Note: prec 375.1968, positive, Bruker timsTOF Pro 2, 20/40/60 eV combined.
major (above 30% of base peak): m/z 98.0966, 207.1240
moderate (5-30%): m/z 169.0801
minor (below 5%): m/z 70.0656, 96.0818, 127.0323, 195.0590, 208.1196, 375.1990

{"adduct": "[M+H]+", "candidate_formulas": "C18H26N6OS (+1.7 ppm), C20H32F2S2 (-4.9 ppm), C22H28ClFN2 (-8.0 ppm), C17H25F3N4O2 (-9.2 ppm); 69 CHNOPSFCl formulas within 10 ppm", "formula": "C18H26N6OS", "smiles": "CC1CCc2nc(NC(=O)Nc3ccn(C4CCN(C)CC4)n3)sc2C1"}
